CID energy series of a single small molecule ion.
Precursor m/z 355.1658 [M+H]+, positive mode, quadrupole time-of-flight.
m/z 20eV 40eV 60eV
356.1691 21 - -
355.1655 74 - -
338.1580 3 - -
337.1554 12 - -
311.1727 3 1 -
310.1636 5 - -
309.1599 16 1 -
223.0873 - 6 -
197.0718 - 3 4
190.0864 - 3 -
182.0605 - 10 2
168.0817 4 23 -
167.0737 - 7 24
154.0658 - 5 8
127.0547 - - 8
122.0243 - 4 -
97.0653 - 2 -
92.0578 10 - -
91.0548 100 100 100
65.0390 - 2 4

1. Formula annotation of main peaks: 337.1554 C20H21N2O3+; 309.1599 C19H21N2O2+; 168.0817 C12H10N+; 167.0737 C12H9N+; 91.0548 C7H7+
2. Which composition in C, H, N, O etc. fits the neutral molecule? C20H22N2O4
3. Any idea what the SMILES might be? O=C(O)c1cc(C(=O)N(Cc2ccccc2)CC2CCOCC2)ccn1
4. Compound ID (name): 4-{benzyl[(oxan-4-yl)methyl]carbamoyl}pyridine-2-carboxylic acid
